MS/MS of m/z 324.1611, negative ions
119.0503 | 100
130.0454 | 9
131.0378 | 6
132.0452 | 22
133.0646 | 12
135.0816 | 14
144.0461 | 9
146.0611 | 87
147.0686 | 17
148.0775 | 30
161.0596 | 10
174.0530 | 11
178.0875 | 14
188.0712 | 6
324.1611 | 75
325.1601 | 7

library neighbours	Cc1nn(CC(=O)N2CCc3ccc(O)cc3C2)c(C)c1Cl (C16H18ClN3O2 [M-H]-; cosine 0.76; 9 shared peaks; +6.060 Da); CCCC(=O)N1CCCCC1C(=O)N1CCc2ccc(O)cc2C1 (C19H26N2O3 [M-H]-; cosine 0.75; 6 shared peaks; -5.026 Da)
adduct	[M-H]-
formula	C20H23NO3
fragments	178.0875 C10H12NO2-, 148.0775 C9H10NO-, 147.0686 C9H9NO-, 146.0611 C9H8NO-, 135.0816 C9H11O-, 133.0646 C9H9O-, 132.0452 C8H6NO-, 119.0503 C8H7O-
smiles	COc1cccc(C(C)CC(=O)N2CCc3ccc(O)cc3C2)c1
instrument	Bruker timsTOF Pro 2
collision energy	40 eV
ccs	176.1
